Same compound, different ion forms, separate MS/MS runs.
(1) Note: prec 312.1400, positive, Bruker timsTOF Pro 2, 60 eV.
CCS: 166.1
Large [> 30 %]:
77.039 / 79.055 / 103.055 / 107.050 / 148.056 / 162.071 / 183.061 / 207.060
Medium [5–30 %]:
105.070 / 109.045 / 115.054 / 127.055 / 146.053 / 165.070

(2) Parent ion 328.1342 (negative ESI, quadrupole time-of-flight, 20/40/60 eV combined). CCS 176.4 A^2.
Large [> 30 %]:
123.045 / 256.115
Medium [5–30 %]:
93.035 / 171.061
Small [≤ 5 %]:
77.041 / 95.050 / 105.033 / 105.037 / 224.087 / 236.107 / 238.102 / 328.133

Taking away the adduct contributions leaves 329.1433 from 312.1400 as [M+H-H2O]+; 329.1415 from 328.1342 as [M-H]-.
Question: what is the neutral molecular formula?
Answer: C19H20FNO3
Question: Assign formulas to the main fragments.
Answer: from the [M+H-H2O]+ precursor, 162.071 C10H9FN+; 148.056 C9H7FN+; 107.050 C7H7O+; 79.055 C6H7+; 77.039 C6H5+
Question: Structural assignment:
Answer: C1(NC(=O)C(C)Oc2cccc(CO)c2)(c2ccc(F)cc2)CC1
